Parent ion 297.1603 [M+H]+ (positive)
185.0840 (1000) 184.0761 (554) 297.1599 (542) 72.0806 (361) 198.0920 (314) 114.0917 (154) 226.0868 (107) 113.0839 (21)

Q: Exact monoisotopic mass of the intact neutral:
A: 296.1525
Q: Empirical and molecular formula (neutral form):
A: C18H20N2O2
Q: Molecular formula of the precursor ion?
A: C18H21N2O2+
Q: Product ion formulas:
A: 198.0920 C13H12NO+, 185.0840 C12H11NO+, 184.0761 C12H10NO+, 114.0917 C6H12NO+, 72.0806 C4H10N+
Q: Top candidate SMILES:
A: c1cc(Nc2ccccc2)ccc1OCC(=O)N1CCCC1
Q: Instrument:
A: Bruker timsTOF Pro 2
Q: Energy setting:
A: 20 eV
Q: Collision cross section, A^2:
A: 180.9
